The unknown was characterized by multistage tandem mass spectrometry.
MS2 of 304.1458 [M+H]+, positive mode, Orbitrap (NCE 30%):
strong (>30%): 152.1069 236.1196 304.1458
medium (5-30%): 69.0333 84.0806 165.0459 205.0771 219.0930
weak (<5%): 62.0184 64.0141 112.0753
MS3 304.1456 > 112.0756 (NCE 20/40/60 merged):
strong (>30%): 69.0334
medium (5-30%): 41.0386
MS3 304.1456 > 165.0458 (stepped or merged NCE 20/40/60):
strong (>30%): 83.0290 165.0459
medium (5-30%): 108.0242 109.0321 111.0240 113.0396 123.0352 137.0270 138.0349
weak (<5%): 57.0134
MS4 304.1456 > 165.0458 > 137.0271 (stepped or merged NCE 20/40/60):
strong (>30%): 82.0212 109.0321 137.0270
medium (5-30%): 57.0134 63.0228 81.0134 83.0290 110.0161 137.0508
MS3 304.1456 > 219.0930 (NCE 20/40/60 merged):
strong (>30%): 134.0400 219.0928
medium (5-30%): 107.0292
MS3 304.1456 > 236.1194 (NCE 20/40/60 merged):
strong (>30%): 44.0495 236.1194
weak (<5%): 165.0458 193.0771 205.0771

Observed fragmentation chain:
C16H19FN3O2+ -(C10H9FN2O)-> C6H10NO+
C16H19FN3O2+ -(C8H13NO)-> C8H6FN2O+ -(CH2N)-> C7H4FNO+
C16H19FN3O2+ -(C4H7NO)-> C12H12FN2O+
C16H19FN3O2+ -(C4H4O)-> C12H15FN3O+
{"formula": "C16H18FN3O2", "smiles": "n1c(N2CC(CN(C)C(=O)C3CC3)C2)oc2cc(F)ccc12"}
